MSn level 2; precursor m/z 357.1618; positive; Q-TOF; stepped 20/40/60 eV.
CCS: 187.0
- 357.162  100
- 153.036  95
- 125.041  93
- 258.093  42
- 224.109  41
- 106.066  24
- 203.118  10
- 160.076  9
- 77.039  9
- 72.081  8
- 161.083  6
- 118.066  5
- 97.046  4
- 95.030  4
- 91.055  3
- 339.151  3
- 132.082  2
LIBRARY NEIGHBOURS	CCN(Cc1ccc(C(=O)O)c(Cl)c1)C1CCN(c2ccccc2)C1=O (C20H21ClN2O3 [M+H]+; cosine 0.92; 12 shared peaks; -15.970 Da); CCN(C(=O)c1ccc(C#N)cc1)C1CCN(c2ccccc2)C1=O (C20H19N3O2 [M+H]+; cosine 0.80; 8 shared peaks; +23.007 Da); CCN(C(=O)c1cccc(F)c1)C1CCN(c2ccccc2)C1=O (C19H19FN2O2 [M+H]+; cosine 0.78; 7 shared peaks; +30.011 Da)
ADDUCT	[M+H]+
CANDIDATE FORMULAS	C21H25O3P (+1.1 ppm), C20H21FN2O3 (+2.5 ppm), C17H22F6O (-8.3 ppm), C7H21ClF4N10 (-8.4 ppm); 69 CHNOPSFCl formulas within 10 ppm
FORMULA	C20H21FN2O3
NAME	4-{[ethyl(2-oxo-1-phenylpyrrolidin-3-yl)amino]methyl}-3-fluorobenzoic acid
SMILES	CCN(Cc1ccc(C(=O)O)cc1F)C1CCN(c2ccccc2)C1=O
